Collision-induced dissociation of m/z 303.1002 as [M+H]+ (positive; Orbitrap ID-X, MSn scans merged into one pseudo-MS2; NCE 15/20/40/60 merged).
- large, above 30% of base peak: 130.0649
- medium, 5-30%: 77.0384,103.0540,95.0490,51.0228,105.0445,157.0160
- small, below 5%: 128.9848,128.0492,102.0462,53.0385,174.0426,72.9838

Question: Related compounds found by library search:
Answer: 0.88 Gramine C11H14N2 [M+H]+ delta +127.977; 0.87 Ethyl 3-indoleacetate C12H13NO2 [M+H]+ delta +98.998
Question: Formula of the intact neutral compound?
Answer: C15H15ClN4O
Question: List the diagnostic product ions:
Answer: 77.0384 = phenyl
Question: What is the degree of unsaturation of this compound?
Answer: 10
Question: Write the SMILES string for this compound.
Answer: CCn1cc(Cl)c(C(=O)NCc2cc3ccccc3[nH]2)n1
